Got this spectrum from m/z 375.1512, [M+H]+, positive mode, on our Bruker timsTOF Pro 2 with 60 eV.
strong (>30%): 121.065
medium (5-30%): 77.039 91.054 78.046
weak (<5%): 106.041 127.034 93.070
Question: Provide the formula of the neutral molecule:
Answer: C20H20F2N2O3
Question: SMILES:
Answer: COc1ccc(CN2CCC(NC(=O)Cc3cc(F)ccc3F)C2=O)cc1
Question: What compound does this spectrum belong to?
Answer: 2-(2,5-difluorophenyl)-N-{1-[(4-methoxyphenyl)methyl]-2-oxopyrrolidin-3-yl}acetamide
